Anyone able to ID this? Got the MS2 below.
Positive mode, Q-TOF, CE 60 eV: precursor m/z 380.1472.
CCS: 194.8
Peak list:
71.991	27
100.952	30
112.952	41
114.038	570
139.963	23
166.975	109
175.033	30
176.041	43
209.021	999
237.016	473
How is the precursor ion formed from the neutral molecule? [M+H]+. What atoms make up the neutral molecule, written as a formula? C18H25N3O2S2. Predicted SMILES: CC(CO)N(CC1CCC1)C(=O)c1cc2sc(N3CCCC3)nc2s1.
